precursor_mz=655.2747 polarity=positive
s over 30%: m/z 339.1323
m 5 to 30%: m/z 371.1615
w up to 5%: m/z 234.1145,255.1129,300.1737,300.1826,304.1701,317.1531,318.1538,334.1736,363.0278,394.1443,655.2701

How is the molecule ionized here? [2M+Na]+. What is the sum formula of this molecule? C17H20N2O4. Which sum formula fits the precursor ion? C34H40N4NaO8+. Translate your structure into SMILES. O=C(O)C1CCCCN1C(=O)CN1C(=O)CCc2ccccc21. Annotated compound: 1-[2-(2-oxo-1,2,3,4-tetrahydroquinolin-1-yl)acetyl]piperidine-2-carboxylic acid. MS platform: Bruker timsTOF Pro 2. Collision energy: 20 eV. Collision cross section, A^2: 246.3.
